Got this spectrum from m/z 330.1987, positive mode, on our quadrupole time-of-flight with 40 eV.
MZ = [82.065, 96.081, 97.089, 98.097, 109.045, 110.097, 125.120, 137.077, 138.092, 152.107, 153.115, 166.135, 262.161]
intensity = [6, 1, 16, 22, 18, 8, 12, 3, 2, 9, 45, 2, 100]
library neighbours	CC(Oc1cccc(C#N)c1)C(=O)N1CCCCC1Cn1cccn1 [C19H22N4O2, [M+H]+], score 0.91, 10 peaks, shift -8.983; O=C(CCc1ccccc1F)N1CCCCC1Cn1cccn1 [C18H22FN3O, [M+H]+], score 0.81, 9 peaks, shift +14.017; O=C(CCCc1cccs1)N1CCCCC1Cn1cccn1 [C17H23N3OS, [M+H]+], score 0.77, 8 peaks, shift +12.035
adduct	[M+H]+
formula	C19H24FN3O
fragments	262.161 C16H21FNO+, 153.115 C9H15NO+, 109.045 C7H6F+, 98.097 C6H12N+, 97.089 C6H11N+
groups	amide; benzene ring; piperidine; pyrazole; aryl fluoride
smiles	CC(Cc1cccc(F)c1)C(=O)N1CCCCC1Cn1cccn1
